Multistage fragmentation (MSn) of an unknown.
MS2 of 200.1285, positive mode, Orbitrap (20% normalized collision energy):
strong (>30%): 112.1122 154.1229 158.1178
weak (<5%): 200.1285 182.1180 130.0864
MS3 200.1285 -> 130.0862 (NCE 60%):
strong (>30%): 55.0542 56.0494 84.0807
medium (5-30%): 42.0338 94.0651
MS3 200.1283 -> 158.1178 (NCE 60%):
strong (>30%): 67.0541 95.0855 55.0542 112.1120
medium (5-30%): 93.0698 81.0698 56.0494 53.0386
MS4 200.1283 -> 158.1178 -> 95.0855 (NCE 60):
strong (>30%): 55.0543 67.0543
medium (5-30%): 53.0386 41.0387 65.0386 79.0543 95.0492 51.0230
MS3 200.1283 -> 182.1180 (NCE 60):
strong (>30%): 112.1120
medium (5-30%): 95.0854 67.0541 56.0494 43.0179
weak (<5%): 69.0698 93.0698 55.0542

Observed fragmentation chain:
C10H18NO3+ -(C4H6O)-> C6H12NO2+
C10H18NO3+ -(C2H2O)-> C8H16NO2+ -(CH5NO2)-> C7H11+
C10H18NO3+ -(H2O)-> C10H16NO2+
{"adduct": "[M+H]+", "formula": "C10H17NO3", "smiles": "CC(=O)NC1(C(=O)O)CCCCCC1"}
